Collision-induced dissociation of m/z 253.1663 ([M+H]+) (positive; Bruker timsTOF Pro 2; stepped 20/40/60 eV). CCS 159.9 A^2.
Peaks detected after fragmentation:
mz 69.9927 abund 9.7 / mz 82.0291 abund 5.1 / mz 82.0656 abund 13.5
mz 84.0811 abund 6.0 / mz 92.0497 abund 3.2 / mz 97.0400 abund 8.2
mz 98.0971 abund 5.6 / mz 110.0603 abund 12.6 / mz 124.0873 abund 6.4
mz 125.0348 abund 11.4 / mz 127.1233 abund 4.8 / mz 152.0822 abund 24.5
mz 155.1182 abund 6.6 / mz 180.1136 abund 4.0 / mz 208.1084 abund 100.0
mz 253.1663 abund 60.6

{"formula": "C12H20N4O2", "smiles": "CCc1nc(C(=O)N2CCCC(N(C)C)C2)no1"}
